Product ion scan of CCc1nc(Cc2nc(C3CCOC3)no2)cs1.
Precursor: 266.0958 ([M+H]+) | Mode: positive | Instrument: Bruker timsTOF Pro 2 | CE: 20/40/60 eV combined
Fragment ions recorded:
70.995		30
83.060		5 "C4H7N2+"
96.045		4
113.071		11 "C5H9N2O+"
126.038		100 "C6H8NS+"
154.033		24
266.097		50 "C12H16N3O2S+"
